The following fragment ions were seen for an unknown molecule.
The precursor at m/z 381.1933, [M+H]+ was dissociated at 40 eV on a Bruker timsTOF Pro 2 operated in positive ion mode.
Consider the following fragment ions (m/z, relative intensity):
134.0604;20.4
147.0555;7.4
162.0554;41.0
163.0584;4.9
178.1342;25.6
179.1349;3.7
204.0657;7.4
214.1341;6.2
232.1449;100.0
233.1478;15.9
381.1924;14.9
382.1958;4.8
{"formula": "C21H24N4O3", "smiles": "O=C(CCN1C(=O)COc2ccccc21)Nc1cnccc1N1CCCCC1"}
